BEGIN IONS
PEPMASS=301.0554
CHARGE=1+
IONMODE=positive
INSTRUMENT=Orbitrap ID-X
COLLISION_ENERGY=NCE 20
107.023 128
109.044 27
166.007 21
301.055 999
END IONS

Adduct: [M+H]+
Candidate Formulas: C14H9FN4OS (0.0 ppm), C8H9ClN8O3 (-1.6 ppm), C9H9F5N4S (+4.4 ppm), C9H4F4N8 (-4.6 ppm); 30 CHNOPSFCl formulas within 5 ppm
Formula: C14H9FN4OS
Smiles: s1c(-c2ccco2)nn2c(Cc3ccc(F)cc3)nnc12
